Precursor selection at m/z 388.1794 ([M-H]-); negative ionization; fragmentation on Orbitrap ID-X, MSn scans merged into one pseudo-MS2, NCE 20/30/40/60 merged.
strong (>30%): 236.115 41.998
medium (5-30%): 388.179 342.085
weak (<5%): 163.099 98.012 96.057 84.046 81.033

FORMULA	C19H24FN5O3
SMILES	Cn1ccc(N2CCCC(NC(=O)NC(CO)Cc3ccc(F)cc3)C2=O)n1
